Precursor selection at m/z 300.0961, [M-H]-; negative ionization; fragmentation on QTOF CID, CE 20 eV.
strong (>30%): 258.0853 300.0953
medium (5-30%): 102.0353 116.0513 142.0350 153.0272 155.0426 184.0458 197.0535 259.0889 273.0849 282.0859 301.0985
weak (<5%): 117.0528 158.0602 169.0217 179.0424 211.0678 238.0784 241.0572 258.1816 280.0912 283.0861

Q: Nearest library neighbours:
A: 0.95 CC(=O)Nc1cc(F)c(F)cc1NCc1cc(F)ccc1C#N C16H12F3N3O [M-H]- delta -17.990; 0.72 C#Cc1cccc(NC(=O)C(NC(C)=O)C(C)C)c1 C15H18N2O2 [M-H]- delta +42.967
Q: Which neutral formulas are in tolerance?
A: C16H13F2N3O (+2.4 ppm), C13H20ClN3OS (+6.0 ppm), C12H20N3O2PS (+6.6 ppm), C11H19F3NO3P (-6.9 ppm); 38 CHNOPSFCl formulas within 10 ppm
Q: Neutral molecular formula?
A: C16H13F2N3O
Q: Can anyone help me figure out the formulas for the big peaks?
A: 282.0859 C16H10F2N3-, 258.0853 C14H10F2N3-, 184.0458 C8H6F2N2O-
Q: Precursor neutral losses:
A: H2O (water) to 282.0859, C2H2O (ketene) to 258.0853
Q: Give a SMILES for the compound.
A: CC(=O)Nc1cc(F)c(F)cc1NCc1ccccc1C#N
